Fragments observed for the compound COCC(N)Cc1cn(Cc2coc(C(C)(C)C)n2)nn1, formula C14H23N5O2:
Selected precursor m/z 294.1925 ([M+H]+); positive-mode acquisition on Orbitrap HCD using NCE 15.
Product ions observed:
{"m_z": [74.0598,80.0492,112.0755,138.0912,193.1336,223.1443,262.1663,266.1866,294.1928], "rel": [0.02,0.04,0.02,0.45,0.04,0.03,0.11,0.02,1.00]}
